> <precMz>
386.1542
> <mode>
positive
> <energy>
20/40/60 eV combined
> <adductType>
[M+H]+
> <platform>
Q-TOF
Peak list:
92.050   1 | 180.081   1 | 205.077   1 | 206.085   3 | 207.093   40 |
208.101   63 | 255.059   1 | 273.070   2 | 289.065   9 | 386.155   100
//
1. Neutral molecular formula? C20H23N3O3S
2. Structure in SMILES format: O=S(=O)(c1cccc(-c2cn3cccc(C)c3n2)c1)N1CC(C)OC(C)C1
3. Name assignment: 2,6-dimethyl-4-(3-{8-methylimidazo[1,2-a]pyridin-2-yl}benzenesulfonyl)morpholine
